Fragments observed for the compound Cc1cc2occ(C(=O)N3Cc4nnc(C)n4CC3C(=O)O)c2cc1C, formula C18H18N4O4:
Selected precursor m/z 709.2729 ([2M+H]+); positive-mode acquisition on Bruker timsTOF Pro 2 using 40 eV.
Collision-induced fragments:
355.1403,100
173.0601,33
337.1309,8
311.1496,7
165.0787,2
